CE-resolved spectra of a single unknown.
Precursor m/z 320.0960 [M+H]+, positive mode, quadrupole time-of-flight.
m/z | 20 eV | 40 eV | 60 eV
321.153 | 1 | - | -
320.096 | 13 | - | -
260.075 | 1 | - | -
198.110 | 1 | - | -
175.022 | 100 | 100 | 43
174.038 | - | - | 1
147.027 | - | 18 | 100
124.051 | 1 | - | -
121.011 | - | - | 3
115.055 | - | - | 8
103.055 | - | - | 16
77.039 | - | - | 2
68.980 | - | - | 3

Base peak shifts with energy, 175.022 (C10H7OS+) first, then 147.027 (C9H7S+) at the top of the ramp.
Fragments	175.022 C10H7OS+; 147.027 C9H7S+
Formula	C16H17NO4S
Smiles	COC(=O)C1(NC(=O)c2sc3ccccc3c2C)CCOC1
